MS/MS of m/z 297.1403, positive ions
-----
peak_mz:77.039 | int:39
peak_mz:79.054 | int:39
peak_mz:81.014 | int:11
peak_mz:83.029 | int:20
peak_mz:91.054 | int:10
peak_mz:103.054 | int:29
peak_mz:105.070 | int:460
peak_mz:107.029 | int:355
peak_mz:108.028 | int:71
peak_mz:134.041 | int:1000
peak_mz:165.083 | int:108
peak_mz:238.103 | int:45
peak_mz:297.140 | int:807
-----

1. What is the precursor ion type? [M+H]+
2. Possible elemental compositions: C18H17FN2O (+1.8 ppm), C18H20N2S (-5.7 ppm), C13H23F2O3P (-7.6 ppm); 28 CHNOPSFCl formulas within 10 ppm
3. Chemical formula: C18H17FN2O
4. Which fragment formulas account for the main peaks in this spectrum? 134.041 C8H5FN+; 107.029 C7H4F+; 105.070 C8H9+
5. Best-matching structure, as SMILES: CN(Cc1cc(C#N)ccc1F)C(=O)Cc1ccc(C)cc1
6. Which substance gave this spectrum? N-[(5-cyano-2-fluorophenyl)methyl]-N-methyl-2-(4-methylphenyl)acetamide
7. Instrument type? Bruker timsTOF Pro 2
8. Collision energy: stepped 20/40/60 eV
9. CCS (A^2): 173.4
